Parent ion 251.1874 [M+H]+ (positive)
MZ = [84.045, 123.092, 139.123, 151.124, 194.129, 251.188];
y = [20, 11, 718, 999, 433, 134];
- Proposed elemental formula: C13H22N4O
- Formula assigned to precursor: C13H23N4O+
- SMILES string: C(C)c1c(CNC(=O)N2CCC2)c(CC)nn1C
- Instrument: Bruker timsTOF Pro 2
- Which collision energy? 20 eV
